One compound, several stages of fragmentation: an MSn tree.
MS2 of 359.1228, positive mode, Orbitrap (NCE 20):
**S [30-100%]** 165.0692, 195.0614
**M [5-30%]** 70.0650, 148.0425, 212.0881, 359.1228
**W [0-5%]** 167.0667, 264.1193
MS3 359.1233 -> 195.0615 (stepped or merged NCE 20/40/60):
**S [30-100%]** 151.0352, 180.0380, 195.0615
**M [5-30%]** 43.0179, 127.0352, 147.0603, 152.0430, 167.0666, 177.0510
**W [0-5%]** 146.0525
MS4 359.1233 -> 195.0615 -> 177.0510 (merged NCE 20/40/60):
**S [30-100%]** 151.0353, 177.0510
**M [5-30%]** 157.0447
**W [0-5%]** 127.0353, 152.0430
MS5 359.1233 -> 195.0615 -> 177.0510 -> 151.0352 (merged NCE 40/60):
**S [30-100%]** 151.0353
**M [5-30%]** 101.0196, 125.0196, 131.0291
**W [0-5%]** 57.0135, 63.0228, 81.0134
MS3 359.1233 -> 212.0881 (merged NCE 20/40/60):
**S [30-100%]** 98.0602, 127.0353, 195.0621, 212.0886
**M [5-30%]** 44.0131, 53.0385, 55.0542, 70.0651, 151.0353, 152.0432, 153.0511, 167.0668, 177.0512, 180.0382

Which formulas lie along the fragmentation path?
C16H21F2N2O3S+ -(C5H12N2O2S)-> C11H9F2O+ -(H2O)-> C11H7F2+ -(C2H2)-> C9H5F2+
C16H21F2N2O3S+ -(C5H9NO2S)-> C11H12F2NO+
- In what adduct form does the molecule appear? [M+H]+
- Formula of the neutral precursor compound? C16H20F2N2O3S
- Which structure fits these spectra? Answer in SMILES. CC1(c2ccc(F)c(F)c2)CC1C(=O)NC1CC(NS(C)(=O)=O)C1
